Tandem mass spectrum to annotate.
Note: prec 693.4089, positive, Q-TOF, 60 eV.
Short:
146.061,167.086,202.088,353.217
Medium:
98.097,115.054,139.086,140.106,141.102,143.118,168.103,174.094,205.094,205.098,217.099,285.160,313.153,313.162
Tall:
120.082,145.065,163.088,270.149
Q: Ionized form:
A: [2M+H]+
Q: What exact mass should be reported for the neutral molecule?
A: 346.2005
Q: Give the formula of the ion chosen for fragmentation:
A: C36H53N8O6+
Q: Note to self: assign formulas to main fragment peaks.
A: 270.149 C17H20NO2+; 168.103 C9H14NO2+; 163.088 C9H11N2O+; 145.065 C10H9O+; 143.118 C7H15N2O+; 141.102 C7H13N2O+; 120.082 C8H10N+; 98.097 C6H12N+
Q: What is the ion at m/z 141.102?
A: C7H13N2O+
Q: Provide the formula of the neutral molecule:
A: C18H26N4O3
Q: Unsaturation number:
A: 8
Q: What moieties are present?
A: amide, urea, benzene ring
Q: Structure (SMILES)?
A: Cc1cccc(C(CC(=O)N(CC(N)=O)C2CCCC2)NC(N)=O)c1
